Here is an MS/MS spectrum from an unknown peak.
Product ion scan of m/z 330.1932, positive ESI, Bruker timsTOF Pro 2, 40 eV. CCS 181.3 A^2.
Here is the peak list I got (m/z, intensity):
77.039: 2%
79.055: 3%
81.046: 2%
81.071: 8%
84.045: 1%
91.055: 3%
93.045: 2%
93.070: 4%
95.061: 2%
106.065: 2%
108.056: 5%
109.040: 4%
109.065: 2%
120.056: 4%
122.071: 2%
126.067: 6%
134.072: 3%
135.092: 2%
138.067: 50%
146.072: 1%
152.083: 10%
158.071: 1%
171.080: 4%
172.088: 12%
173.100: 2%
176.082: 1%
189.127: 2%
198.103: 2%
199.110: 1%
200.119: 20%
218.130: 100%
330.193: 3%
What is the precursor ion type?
[M+H]+
Best-fit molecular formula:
C17H23N5O2
Connectivity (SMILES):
CC(C)c1noc(C23CCCC2CN(c2nccc(CO)n2)C3)n1
